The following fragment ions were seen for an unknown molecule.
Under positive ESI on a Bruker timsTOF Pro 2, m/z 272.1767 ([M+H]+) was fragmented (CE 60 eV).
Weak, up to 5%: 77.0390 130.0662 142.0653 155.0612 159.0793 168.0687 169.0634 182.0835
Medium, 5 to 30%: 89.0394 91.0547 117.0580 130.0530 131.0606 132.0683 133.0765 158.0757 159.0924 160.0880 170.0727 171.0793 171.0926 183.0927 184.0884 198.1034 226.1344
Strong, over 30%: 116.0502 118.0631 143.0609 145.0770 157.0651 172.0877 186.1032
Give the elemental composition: C16H21N3O. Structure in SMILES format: Cc1ccc2ncnc(N3CCCC(CCO)C3)c2c1.
